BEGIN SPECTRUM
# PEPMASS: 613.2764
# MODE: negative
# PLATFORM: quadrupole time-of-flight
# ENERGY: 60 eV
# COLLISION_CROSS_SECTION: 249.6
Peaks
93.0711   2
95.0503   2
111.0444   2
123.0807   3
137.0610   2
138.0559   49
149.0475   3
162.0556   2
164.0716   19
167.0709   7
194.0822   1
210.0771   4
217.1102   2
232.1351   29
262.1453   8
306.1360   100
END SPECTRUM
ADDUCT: [2M-H]-
FORMULA: C16H21NO5
FRAGMENTS: 306.1360 C16H20NO5-; 262.1453 C15H20NO3-; 232.1351 C14H18NO2-; 164.0716 C9H10NO2-; 138.0559 C7H8NO2-
SMILES: Cc1coc(C)c1C(=O)NC1CCOC2(C1)CC(C(=O)O)C2
